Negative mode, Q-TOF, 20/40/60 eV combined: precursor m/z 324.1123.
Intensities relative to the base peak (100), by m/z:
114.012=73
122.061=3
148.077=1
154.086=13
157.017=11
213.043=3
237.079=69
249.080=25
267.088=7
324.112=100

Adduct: [M-H]-
Formula: C15H20ClN3O3
Precursor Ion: C15H19ClN3O3-
Smiles: CNC(=O)C12CCOCC1CN(C(=O)c1cc(Cl)cn1C)C2
